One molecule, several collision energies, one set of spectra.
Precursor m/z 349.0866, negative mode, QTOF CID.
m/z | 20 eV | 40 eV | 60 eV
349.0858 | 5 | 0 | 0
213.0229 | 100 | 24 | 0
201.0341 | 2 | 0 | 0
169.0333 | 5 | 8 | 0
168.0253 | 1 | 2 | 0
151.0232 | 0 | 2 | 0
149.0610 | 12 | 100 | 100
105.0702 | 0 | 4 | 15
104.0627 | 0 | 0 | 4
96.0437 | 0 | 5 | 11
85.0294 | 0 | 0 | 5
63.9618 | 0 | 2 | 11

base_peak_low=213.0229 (C9H9O4S-); base_peak_high=149.0610 (C9H9O2-)
ADDUCT	[M-H]-
FRAGMENTS	213.0229 C9H9O4S-, 149.0610 C9H9O2-, 105.0702 C8H9-, 96.0437 C5H6NO-, 63.9618 O2S-
FORMULA	C16H18N2O5S
SMILES	c1c(C)c(C(=O)O)cc(S(=O)(=O)Nc2c(C)noc2C2CC2)c1C
